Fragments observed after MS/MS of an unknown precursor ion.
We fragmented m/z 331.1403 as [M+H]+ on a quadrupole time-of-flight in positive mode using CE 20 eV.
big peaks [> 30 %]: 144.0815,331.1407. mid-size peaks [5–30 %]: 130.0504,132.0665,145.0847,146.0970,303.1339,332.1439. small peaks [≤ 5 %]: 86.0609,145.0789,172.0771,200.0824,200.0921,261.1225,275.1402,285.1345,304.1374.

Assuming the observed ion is [M+H]+, M is 331.1403 - 1.0073 = 330.1330 Da.
Of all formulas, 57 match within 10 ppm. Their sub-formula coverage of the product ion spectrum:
C8H20ClFN8O3 -0.2 ppm, 83%
C16H18N4O4 +0.7 ppm, 86%
C9H24ClN6O3P -1.8 ppm, 86%
C13H19FN4O5 -2.8 ppm, 86%
C10H19N8O3P +3.8 ppm, 87%
Fragment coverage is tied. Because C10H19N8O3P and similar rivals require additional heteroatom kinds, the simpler C16H18N4O4 is chosen (+0.7 ppm; RDBE 10).
Annotated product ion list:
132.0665 C5H10NO3+, loss of C11H9N3O
130.0504 C5H8NO3+, loss of C11H11N3O
Proposed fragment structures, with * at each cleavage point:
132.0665 *N1CCOC(C(=O)O)C1
130.0504 *N1CCOC(C(=O)O)C1
Pretty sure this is O1CCN(C(=O)Cc2nnn(-c3ccccc3)c2C)CC1C(=O)O - formula checks out as C16H18N4O4.
